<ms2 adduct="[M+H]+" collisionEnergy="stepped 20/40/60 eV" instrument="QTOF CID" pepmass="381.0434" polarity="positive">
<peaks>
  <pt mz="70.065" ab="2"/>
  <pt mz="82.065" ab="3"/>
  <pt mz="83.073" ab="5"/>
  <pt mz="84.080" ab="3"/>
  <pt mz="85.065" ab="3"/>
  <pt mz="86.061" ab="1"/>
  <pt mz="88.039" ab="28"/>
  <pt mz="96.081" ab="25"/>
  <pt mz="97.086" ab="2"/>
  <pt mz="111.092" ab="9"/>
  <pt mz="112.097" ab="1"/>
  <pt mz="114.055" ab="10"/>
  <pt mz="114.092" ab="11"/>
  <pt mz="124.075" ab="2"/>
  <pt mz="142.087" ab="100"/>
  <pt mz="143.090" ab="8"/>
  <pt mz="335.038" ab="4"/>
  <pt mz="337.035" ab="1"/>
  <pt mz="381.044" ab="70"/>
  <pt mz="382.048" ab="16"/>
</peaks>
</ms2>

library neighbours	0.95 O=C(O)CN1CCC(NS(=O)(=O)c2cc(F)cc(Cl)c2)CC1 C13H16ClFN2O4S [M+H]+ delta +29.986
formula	C14H18Cl2N2O4S
groups	carboxylic acid; tertiary amine; sulfonamide; benzene ring; piperidine; aryl chloride
smiles	Cc1ccc(Cl)c(S(=O)(=O)NC2CCN(CC(=O)O)CC2)c1Cl
